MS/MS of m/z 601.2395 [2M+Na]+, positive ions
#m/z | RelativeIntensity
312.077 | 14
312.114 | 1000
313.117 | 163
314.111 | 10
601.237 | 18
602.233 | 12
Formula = C15H19N3OS
Precursor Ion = C30H38N6NaO2S2+
Instrument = Bruker timsTOF Pro 2
Collision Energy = 20 eV
Ccs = 223.4
